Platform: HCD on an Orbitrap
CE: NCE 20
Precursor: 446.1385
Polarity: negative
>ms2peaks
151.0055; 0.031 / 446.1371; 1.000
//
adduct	[M-H]-
candidate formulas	C23H22N5O3P (-0.6 ppm), C24H22ClN5O2 (-1.0 ppm), C14H28ClF2N7OS2 (+1.0 ppm), C14H30N3O9PS (+3.9 ppm), C13H25Cl2F2N9O2 (-4.2 ppm); 107 CHNOPSFCl formulas within 5 ppm
formula	C24H22ClN5O2
name	N-(5-chloro-2-cyanophenyl)-1-(6-(4-methoxyphenyl)pyrimidin-4-yl)piperidine-4-carboxamide
smiles	COc1ccc(-c2cc(N3CCC(C(=O)Nc4cc(Cl)ccc4C#N)CC3)ncn2)cc1
